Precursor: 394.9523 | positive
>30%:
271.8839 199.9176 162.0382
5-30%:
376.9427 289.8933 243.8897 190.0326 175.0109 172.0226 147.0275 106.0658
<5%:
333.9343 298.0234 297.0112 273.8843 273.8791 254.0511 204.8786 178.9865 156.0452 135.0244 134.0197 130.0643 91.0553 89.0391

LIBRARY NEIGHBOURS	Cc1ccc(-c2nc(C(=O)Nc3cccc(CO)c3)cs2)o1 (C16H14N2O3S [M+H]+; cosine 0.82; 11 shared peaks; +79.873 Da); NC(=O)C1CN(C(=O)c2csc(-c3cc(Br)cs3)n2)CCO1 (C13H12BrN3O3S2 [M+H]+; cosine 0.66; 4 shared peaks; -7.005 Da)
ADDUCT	[M+H]+
NEUTRAL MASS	393.9445
FORMULA	C15H11BrN2O2S2
FRAGMENTS	376.9427 C15H10BrN2OS2+; 271.8839 C8H3BrNOS2+; 243.8897 C7H3BrNS2+
GROUPS	amide; alcohol; benzene ring; thiophene; thiazole; aryl bromide
SMILES	O=C(Nc1cccc(CO)c1)c1csc(-c2cc(Br)cs2)n1
INSTRUMENT	Bruker timsTOF Pro 2
COLLISION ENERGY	40 eV
CCS	184.6
